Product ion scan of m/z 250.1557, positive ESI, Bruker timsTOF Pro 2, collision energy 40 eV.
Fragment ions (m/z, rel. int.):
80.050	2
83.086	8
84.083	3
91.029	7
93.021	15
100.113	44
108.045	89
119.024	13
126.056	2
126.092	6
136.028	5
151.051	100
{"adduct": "[M+H]+", "formula": "C13H19N3O2", "smiles": "COc1cccc(NC(=O)N2CCC(C)CC2)n1"}
